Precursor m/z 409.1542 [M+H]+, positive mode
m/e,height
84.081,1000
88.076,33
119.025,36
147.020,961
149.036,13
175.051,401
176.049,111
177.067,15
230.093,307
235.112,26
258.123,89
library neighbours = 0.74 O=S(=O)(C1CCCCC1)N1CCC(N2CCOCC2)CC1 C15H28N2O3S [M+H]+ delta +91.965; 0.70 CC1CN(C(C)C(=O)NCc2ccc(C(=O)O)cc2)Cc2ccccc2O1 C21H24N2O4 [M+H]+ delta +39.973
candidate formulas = C18H24N4O5S (+0.4 ppm), C10H24Cl2F2N10O (-2.6 ppm), C11H27ClFN6O5P (+4.0 ppm), C18H31Cl2N2O2P (-7.6 ppm), C15H27F3O7S (+9.7 ppm); 167 CHNOPSFCl formulas within 10 ppm
formula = C18H24N4O5S
fragments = 258.123 C14H16N3O2+, 230.093 C12H12N3O2+, 175.051 C9H7N2O2+, 147.020 C7H3N2O2+, 84.081 C5H10N+
name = 4-[(1-{3-ethyl-[1,2]oxazolo[5,4-b]pyridine-5-carbonyl}piperidin-3-yl)sulfonyl]morpholine
smiles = CCc1noc2ncc(C(=O)N3CCCC(S(=O)(=O)N4CCOCC4)C3)cc12
instrument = Bruker timsTOF Pro 2
collision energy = 40 eV
ccs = 195.1
